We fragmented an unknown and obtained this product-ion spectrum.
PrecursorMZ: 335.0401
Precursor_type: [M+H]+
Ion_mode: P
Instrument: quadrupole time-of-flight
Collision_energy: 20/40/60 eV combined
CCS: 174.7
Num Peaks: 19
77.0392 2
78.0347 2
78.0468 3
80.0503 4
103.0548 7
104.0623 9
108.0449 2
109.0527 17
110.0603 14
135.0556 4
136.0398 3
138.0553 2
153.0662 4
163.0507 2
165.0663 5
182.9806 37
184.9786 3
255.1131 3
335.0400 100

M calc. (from [M+H]+): 335.0401 - 1.0073 = 334.0328 Da
Allowing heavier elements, C15H15BrN2O2 fits at +3.4 ppm (RDBE 9).
Taking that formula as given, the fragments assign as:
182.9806 C8H8Br+, loss of C7H8N2O2
165.0663 C8H9N2O2+, loss of C7H7Br
153.0662 C7H9N2O2+, loss of C8H7Br
135.0556 C7H7N2O+, loss of C8H9BrO
110.0603 C6H8NO+, loss of C9H8BrNO
109.0527 C6H7NO+, loss of C9H9BrNO
104.0623 C8H8+, loss of C7H8BrN2O2
103.0548 C8H7+, loss of C7H9BrN2O2
80.0503 C5H6N+, loss of C10H10BrNO2
Which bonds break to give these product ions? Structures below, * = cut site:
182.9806 *Cc1cccc(C)c1Br
165.0663 *CNC(=O)c1ccn(C)c(=O)c1
153.0662 *NC(=O)c1ccn(C)c(=O)c1
110.0603 *c1ccn(C)c(=O)c1
The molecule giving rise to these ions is Cc1cccc(CNC(=O)c2ccn(C)c(=O)c2)c1Br (C15H15BrN2O2).
